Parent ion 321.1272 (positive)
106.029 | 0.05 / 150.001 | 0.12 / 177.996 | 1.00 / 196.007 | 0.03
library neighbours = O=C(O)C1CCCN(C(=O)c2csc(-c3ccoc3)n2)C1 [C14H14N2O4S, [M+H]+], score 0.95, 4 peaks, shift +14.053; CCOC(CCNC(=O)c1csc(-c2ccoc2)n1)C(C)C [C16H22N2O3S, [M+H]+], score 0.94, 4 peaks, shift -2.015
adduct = [M+H]+
candidate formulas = C16H20N2O3S (+1.4 ppm), C12H24F3O2PS (+3.9 ppm), C9H14F6N6 (+4.7 ppm); 55 CHNOPSFCl formulas within 10 ppm
formula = C16H20N2O3S
name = 1-[2-(furan-3-yl)-1,3-thiazole-4-carbonyl]-3-propoxypiperidine
smiles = CCCOC1CCCN(C(=O)c2csc(-c3ccoc3)n2)C1
instrument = Bruker timsTOF Pro 2
collision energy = 40 eV
ccs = 170.6
